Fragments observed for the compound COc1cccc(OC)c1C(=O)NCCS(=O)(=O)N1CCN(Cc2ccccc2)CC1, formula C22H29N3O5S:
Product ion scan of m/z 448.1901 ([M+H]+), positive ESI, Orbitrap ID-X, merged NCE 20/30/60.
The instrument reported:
mass/charge	RelativeIntensity	ion
165.0546	1.00	C9H9O3+
150.0311	0.11	C8H6O3+
272.0595	0.10	C11H14NO5S+
448.1912	0.09	C22H30N3O5S+
177.1387	0.08	C11H17N2+
164.0706	0.07	C9H10NO2+
286.0750	0.06	C12H16NO5S+
155.0701	0.04
222.1129	0.03
122.0360	0.03	C7H6O2+
163.1230	0.03	C10H15N2+
168.0420	0.02
